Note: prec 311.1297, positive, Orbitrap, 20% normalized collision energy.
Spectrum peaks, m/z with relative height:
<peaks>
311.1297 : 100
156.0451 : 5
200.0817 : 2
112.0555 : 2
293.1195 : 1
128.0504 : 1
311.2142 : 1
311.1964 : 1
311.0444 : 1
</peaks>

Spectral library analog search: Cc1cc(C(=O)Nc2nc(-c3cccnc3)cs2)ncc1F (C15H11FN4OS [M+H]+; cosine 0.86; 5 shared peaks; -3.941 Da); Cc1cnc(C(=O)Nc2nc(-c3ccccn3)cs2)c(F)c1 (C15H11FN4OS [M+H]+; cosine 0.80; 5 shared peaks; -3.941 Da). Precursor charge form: [M+H]+. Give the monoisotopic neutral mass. 310.1230. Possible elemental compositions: C17H15FN4O (-1.8 ppm), C20H14N4 (+1.9 ppm), C16H19FO5 (+2.5 ppm), C9H17ClF2N8 (-2.8 ppm); 20 CHNOPSFCl formulas within 5 ppm. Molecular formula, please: C17H15FN4O. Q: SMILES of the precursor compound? c1cc(C(=O)Nc2cc(C)nn2-c2ccccc2)nc(C)c1F.
